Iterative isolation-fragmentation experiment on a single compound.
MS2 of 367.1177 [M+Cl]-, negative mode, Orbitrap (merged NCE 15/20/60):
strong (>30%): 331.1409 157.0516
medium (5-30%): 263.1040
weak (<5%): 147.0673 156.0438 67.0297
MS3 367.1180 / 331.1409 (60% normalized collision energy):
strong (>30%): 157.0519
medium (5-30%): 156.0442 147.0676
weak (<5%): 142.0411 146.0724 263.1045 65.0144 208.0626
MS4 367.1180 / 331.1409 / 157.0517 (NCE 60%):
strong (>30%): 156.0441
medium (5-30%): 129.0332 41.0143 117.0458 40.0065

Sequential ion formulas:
C17H16ClN8-, minus ClH gives C17H15N8-, minus C9H10N4 gives C8H5N4-
formula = C17H16N8
smiles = c1cc(Nc2cc(C3CC3)[nH]n2)nc(Nc2ccc3nc[nH]c3c2)n1
